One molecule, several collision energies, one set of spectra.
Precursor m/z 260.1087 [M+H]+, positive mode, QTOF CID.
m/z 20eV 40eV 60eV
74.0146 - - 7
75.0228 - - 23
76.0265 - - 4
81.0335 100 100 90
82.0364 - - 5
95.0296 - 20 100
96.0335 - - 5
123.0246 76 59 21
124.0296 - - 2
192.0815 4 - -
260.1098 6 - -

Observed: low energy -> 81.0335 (C5H5O+) base peak; high energy -> 95.0296 (C6H4F+) base peak.
{"formula": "C15H14FNO2", "smiles": "O=C(c1ccc(F)cc1)N(Cc1ccco1)C1CC1"}
